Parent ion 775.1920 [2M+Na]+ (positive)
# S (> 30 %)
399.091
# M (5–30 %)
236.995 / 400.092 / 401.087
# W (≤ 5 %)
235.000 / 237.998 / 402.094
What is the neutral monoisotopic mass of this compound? 376.1012. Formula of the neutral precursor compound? C19H21ClN2O2S. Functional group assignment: amide, benzene ring, piperidine, thiophene, aryl chloride. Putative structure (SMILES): CC(=O)NC1CCCN(C(=O)c2cc(C)c(-c3cccc(Cl)c3)s2)C1. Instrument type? Bruker timsTOF Pro 2. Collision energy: 60 eV. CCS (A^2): 273.2.
